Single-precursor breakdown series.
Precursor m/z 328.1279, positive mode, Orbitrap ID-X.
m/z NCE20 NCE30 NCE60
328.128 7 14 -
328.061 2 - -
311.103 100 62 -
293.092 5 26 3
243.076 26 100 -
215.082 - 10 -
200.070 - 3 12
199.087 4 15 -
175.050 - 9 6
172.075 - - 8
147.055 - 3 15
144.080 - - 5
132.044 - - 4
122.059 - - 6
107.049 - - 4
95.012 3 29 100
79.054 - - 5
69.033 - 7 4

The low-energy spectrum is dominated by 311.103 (C17H15N2O4+), the high-energy spectrum by 95.012 (C5H3O2+).
Adduct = [M+NH4]+
Fragments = 311.103 C17H15N2O4+; 293.092 C17H13N2O3+; 243.076 C13H11N2O3+; 215.082 C12H11N2O2+; 200.070 C12H10NO2+; 199.087 C12H11N2O+; 147.055 C8H7N2O+; 95.012 C5H3O2+
Formula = C17H14N2O4
Smiles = Cc1ccc(NC(=O)c2ccco2)cc1NC(=O)c1ccco1
